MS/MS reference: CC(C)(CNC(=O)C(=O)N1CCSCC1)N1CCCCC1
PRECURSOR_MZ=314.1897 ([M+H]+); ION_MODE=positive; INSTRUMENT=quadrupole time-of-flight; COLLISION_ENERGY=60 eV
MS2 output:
70.030:18[C3H4NO+] 76.023:12[C2H6NS+] 85.011:8[C4H5S+] 86.097:89[C5H12N+] 87.027:46[C4H7S+] 88.022:3[C3H6NS+] 100.022:2[C4H6NS+] 102.002:14[C3H4NOS+] 104.054:16[C4H10NS+] 130.033:100[C5H8NOS+]
